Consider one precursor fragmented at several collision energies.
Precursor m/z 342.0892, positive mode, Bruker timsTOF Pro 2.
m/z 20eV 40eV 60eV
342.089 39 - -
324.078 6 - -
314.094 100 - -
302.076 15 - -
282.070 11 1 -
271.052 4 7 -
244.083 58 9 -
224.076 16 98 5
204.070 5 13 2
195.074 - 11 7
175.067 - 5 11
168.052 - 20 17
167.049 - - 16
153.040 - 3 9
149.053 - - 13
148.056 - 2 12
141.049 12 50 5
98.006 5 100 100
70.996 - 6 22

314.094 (C14H15F3N3S+) rules the low-energy spectrum, and 98.006 (C4H4NS+) rules the high-energy one.
1. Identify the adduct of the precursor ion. [M+H]+
2. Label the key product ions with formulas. 314.094 C14H15F3N3S+; 302.076 C15H13FN3OS+; 282.070 C15H12N3OS+; 224.076 C11H10F2N2O+; 204.070 C11H9FN2O+; 141.049 C6H9N2S+; 98.006 C4H4NS+
3. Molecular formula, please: C15H14F3N3OS
4. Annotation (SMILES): c1ccc(C(F)(F)F)c(C2C(=O)NCCN2Cc2cscn2)c1
